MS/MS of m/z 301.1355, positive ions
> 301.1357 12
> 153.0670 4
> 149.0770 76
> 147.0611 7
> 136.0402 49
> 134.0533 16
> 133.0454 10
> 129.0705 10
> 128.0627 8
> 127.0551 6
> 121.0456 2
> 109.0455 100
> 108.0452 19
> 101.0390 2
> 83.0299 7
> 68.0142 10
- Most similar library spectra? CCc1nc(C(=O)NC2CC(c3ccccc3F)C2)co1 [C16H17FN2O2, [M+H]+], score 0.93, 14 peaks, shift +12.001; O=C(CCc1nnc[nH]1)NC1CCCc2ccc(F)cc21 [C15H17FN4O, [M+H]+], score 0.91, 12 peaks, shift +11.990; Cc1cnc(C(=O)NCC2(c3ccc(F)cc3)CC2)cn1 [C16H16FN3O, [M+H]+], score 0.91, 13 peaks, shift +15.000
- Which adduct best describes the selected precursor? [M+H]+
- If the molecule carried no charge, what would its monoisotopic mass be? 300.1274
- Which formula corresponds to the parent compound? C17H17FN2O2
- Which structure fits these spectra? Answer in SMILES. O=C(NC1CC(c2ccccc2F)C1)c1conc1C1CC1
- Which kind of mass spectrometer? Bruker timsTOF Pro 2
- Collision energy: 20/40/60 eV combined
- Collision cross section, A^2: 173.8
